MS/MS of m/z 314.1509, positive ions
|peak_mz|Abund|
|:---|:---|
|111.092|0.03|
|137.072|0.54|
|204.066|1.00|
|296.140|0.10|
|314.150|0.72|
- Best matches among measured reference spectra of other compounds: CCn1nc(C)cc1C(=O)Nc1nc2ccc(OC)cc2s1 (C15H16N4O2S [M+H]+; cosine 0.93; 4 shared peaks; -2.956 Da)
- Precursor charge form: [M+H]+
- Possible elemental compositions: C11H25Cl2N5O (0.0 ppm), C17H19N3O3 (+3.1 ppm), C12H25FNO5P (-5.8 ppm), C12H28ClN3S2 (+7.4 ppm); 34 CHNOPSFCl formulas within 10 ppm
- Which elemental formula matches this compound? C17H19N3O3
- Main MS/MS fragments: 296.140 C17H18N3O2+; 204.066 C11H10NO3+; 137.072 C7H9N2O+; 111.092 C6H11N2+
- Loss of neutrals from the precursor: H2O (water) to 296.140
- Translate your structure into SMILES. Cc1nn(C)c(C)c1C(=O)N1CCc2cccc(C(=O)O)c2C1
- Which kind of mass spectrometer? Bruker timsTOF Pro 2
- Energy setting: 20 eV
- CCS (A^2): 171.2
